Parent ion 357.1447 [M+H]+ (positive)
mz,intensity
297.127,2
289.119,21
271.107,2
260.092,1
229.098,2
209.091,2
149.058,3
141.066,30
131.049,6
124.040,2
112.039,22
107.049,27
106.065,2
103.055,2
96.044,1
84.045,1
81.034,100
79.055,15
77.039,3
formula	C19H20N2O5
fragments	141.066 C6H9N2O2+, 107.049 C7H7O+, 81.034 C5H5O+
rdbe	11
smiles	O=C(O)CC(NC(=O)C1CC(=O)N(Cc2ccco2)C1)c1ccccc1
instrument	Bruker timsTOF Pro 2
collision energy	stepped 20/40/60 eV
ccs	184.4
